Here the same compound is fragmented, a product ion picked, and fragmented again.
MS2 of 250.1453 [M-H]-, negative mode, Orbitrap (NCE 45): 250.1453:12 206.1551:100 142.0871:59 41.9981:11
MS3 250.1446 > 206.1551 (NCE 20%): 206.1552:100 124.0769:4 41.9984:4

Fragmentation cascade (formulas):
C14H20NO3- -(CO2)-> C13H20NO-
Q: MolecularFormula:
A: C14H21NO3
Q: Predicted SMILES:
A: CC1(C(=O)O)CCCN(C(=O)C2CC=CCC2)C1
